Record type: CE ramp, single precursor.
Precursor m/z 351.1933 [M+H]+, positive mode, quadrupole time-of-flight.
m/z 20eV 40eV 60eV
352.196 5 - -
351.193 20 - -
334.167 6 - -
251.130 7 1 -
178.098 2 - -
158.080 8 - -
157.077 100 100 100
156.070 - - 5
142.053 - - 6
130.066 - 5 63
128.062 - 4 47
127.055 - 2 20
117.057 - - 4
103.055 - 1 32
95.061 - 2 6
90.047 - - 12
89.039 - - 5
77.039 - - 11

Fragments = 157.077 C10H9N2+, 130.066 C9H8N+, 128.062 C10H8+, 127.055 C10H7+, 103.055 C8H7+, 90.047 C7H6+, 77.039 C6H5+
Formula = C19H22N6O
Name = (5R,6R)-6-(1-methyl-1H-pyrazol-5-yl)-5-({[4-(1H-pyrazol-1-yl)phenyl]methyl}amino)piperidin-2-one
Smiles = Cn1nccc1C1NC(=O)CCC1NCc1ccc(-n2cccn2)cc1
